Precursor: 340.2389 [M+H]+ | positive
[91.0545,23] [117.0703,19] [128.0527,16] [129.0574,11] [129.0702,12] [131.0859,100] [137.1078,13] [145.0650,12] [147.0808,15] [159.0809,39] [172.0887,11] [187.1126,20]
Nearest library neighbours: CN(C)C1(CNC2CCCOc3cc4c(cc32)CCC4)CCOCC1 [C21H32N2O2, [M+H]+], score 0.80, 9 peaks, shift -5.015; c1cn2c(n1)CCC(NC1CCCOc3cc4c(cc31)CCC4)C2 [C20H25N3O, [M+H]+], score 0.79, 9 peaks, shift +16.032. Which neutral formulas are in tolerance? C21H29N3O (+1.7 ppm), C17H35ClFNO2 (-7.1 ppm), C18H33N3OS (-8.3 ppm); 17 CHNOPSFCl formulas within 10 ppm. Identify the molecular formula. C21H29N3O. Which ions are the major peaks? 159.0809 C11H11O+; 131.0859 C10H11+; 91.0545 C7H7+. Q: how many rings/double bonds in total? 9. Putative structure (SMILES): CC(C)Cn1ccnc1CNC1CCCOc2cc3c(cc21)CCC3. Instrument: Bruker timsTOF Pro 2. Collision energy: 60 eV. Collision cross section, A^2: 180.6.
